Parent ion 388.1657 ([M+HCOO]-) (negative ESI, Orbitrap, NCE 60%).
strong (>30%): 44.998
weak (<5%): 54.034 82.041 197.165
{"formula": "C14H25N5O3S", "precursor_ion": "C15H26N5O5S-", "smiles": "Cn1nncc1S(=O)(=O)N1CCCC(CNC(=O)C(C)(C)C)C1"}
